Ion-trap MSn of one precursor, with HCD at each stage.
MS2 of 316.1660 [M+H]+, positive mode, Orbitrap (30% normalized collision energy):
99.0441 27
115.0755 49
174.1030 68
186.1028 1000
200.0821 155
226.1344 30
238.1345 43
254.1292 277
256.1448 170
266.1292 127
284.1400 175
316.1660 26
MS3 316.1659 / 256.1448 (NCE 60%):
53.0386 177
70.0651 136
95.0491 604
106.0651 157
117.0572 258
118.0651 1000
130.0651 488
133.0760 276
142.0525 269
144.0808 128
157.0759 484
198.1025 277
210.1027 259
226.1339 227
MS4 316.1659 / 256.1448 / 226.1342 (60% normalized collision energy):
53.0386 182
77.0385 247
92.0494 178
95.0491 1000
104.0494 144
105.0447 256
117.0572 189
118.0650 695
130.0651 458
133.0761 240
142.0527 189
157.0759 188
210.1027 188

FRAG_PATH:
C17H22N3O3+, minus C2H4O2 gives C15H18N3O+, minus CH2O gives C14H16N3+
formula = C17H21N3O3
smiles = N(C(=O)C1(OC)CCOCC1)c1cc(C)n(-c2ccccc2)n1
